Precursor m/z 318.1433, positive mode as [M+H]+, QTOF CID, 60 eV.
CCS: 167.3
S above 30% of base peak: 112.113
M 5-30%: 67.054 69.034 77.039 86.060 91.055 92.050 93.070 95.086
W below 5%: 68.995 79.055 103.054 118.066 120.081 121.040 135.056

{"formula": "C14H18F3N3O2", "smiles": "n1c(C2(NC(=O)C3CC3)CCCCCC2)noc1C(F)(F)F"}
